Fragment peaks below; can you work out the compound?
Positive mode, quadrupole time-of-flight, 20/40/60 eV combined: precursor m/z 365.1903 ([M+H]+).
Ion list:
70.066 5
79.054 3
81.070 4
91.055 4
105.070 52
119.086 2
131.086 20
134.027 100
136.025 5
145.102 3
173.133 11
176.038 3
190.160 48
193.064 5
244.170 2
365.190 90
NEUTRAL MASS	364.1821
PRECURSOR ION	C19H29N2O3S+
FRAGMENTS	193.064 C6H13N2O3S+, 190.160 C13H20N+, 173.133 C13H17+, 134.027 C4H8NO2S+, 131.086 C10H11+, 105.070 C8H9+, 81.070 C6H9+, 70.066 C4H8N+
DIAGNOSTIC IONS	91.055 = benzyl/tropylium
FORMULA	C19H28N2O3S
RDBE	7
GROUPS	amide, sulfonamide, benzene ring
SMILES	Cc1cccc(C2CCCCCN2C(=O)CCN2CCCS2(=O)=O)c1
NAME	2-{3-[2-(3-methylphenyl)azepan-1-yl]-3-oxopropyl}-1lambda6,2-thiazolidine-1,1-dione
